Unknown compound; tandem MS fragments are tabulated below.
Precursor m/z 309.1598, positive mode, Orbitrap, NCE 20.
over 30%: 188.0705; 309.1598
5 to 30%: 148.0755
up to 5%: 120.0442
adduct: [M+H]+
formula: C19H20N2O2
groups: amide, benzene ring
smiles: CCN(C(=O)c1cccc(NC(=O)C2CC2)c1)c1ccccc1
